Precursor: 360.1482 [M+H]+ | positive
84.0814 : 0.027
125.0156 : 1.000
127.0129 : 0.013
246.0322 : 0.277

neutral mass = 359.1401
formula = C19H22ClN3O2
rdbe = 10
smiles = c1(=O)ccc(C(=O)N(C)C2CCNCC2)cn1Cc1ccccc1Cl
instrument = Bruker timsTOF Pro 2
collision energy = 40 eV
ccs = 188.2
